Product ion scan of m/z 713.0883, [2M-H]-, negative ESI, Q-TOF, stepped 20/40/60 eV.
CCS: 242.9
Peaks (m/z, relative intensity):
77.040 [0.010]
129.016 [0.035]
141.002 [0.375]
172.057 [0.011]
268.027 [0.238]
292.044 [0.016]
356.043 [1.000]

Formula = C15H13F2NO5S
Groups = carboxylic acid; alcohol; aniline nitrogen; sulfonamide; benzene ring; aryl fluoride
Smiles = O=C(O)c1cccc(S(=O)(=O)N(CCO)c2ccc(F)cc2F)c1
